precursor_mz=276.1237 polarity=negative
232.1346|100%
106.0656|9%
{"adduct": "[M-H]-", "neutral_mass": "277.1314", "candidate_formulas": "C15H19NO4 (-1.6 ppm), C6H18F3N7S (+4.8 ppm), C16H15N5 (-6.4 ppm); 16 CHNOPSFCl formulas within 10 ppm", "formula": "C15H19NO4", "fragments": "232.1346 C14H18NO2-; 106.0656 C7H8N-", "smiles": "CC1CC(C)C(C(=O)Nc2ccccc2CC(=O)O)O1", "instrument": "Bruker timsTOF Pro 2", "collision_energy": "20 eV", "ccs": "245.7"}
